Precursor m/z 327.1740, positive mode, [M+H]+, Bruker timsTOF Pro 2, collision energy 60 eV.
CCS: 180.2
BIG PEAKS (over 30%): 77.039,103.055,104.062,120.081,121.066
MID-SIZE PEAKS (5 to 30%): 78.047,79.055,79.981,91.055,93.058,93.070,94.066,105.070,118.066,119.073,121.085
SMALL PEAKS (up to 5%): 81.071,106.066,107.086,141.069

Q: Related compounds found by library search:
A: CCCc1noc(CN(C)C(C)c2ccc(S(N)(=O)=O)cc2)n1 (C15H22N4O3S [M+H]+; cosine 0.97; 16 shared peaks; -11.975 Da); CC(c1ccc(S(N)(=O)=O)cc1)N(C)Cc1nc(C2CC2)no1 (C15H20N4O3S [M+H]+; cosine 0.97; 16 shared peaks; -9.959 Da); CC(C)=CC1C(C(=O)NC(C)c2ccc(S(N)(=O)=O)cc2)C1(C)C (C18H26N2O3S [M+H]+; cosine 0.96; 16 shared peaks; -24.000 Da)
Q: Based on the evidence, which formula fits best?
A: C16H26N2O3S
Q: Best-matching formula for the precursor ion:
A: C16H27N2O3S+
Q: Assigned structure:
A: CC(NCC1(C(O)C(C)C)CC1)c1ccc(S(N)(=O)=O)cc1
Q: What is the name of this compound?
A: 4-[1-({[1-(1-hydroxy-2-methylpropyl)cyclopropyl]methyl}amino)ethyl]benzene-1-sulfonamide
